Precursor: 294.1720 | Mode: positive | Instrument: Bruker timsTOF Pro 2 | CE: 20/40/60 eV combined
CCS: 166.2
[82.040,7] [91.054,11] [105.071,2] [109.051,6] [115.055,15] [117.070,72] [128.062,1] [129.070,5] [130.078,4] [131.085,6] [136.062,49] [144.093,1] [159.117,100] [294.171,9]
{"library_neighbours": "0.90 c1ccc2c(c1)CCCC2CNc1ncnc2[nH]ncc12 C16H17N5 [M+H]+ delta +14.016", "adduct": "[M+H]+", "neutral_mass": "293.1640", "candidate_formulas": "C17H19N5 (+2.3 ppm), C13H27NO4S (-4.6 ppm), C14H25F2NOS (+7.6 ppm); 15 CHNOPSFCl formulas within 10 ppm", "formula": "C17H19N5", "diagnostic_ions": "91.054 = benzyl/tropylium", "smiles": "CC1(C)CCc2ccccc2C1Nc1nccn2cnnc12"}
